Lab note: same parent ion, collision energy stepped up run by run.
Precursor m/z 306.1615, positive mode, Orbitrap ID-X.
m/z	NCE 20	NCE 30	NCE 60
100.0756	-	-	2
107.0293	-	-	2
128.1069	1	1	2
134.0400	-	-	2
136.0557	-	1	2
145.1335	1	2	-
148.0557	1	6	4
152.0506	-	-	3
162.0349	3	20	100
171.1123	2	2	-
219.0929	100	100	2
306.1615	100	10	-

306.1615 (C16H21FN3O2+) is most intense at low collision energy but is overtaken by 162.0349 (C9H5FNO+) at high collision energy.
Question: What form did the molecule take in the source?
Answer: [M+H]+
Question: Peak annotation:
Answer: 219.0929 C12H12FN2O+, 162.0349 C9H5FNO+
Question: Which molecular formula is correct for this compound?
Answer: C16H20FN3O2
Question: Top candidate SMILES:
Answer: O=C(NCCCN1CCOCC1)c1cc2cc(F)ccc2[nH]1
